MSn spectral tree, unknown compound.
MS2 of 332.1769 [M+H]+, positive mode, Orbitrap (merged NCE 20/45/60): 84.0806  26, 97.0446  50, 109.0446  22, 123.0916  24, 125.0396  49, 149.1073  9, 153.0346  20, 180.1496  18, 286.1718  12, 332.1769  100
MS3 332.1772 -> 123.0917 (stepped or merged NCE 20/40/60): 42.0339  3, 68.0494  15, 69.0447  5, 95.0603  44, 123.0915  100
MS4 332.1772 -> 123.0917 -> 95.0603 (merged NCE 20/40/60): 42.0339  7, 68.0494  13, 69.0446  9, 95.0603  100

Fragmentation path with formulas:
C18H23FN3O2+ -(C11H12FNO2)-> C7H11N2+ -(C2H4)-> C5H7N2+
Q: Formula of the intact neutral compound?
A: C18H22FN3O2
Q: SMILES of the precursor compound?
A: CCn1cc(C2CCN(C(C(=O)O)c3ccccc3F)CC2)cn1
